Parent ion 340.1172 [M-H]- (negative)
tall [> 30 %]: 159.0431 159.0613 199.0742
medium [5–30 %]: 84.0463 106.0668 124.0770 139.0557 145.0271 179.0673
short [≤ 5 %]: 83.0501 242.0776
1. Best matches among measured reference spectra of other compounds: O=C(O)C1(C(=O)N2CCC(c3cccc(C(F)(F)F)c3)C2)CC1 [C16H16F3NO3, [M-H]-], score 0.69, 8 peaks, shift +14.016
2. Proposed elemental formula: C17H18F3NO3
3. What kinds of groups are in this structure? carboxylic acid; amide; benzene ring; piperidine; trifluoromethyl
4. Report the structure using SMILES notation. O=C(O)C1(C(=O)N2CCCC(c3cccc(C(F)(F)F)c3)C2)CC1
5. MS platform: Bruker timsTOF Pro 2
6. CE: 40 eV
7. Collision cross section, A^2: 178.1
